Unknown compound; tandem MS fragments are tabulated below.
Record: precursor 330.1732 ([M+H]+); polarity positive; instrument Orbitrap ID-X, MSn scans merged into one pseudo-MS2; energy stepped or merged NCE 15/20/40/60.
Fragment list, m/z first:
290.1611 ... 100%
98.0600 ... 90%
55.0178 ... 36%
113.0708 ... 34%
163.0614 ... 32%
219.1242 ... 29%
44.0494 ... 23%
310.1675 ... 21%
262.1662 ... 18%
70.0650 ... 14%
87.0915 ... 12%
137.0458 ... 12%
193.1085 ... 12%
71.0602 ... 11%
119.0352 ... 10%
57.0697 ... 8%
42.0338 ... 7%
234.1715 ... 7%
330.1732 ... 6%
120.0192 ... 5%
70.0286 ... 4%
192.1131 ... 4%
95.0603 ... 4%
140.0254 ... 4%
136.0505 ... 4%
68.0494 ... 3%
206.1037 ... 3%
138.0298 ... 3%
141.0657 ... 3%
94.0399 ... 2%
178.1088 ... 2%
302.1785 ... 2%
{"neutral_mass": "329.1663", "precursor_ion": "C14H22F2N5O2+", "fragments": "310.1675 C14H21FN5O2+; 290.1611 C14H20N5O2+; 262.1662 C13H20N5O+; 219.1242 C11H15N4O+; 113.0708 C5H9N2O+; 98.0600 C5H8NO+; 55.0178 C3H3O+; 44.0494 C2H6N+", "neutral_losses": "FH (hydrogen fluoride) to 310.1675", "formula": "C14H21F2N5O2", "rdbe": "6", "groups": "lactam, urea, piperazine, pyrazole", "smiles": "CC(C)Cn1ncc(NC(=O)N2CCNC(=O)C2C)c1C(F)F"}
